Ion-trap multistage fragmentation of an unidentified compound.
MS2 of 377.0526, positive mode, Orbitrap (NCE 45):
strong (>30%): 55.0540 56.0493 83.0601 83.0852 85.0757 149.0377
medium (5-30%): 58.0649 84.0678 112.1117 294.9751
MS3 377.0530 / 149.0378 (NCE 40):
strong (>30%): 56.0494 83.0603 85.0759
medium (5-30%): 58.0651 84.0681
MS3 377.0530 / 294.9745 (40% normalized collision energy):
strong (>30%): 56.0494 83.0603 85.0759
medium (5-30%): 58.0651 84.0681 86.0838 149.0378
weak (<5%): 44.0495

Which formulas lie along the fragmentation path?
C14H22BrN2O3S+, minus C10H13BrO gives C4H9N2O2S+
C14H22BrN2O3S+, minus C6H10 gives C8H12BrN2O3S+
Q: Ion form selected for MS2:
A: [M+H]+
Q: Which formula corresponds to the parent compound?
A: C14H21BrN2O3S
Q: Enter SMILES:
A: O=S(=O)(c1ccc(Br)o1)N1CCN(C2CCCCC2)CC1
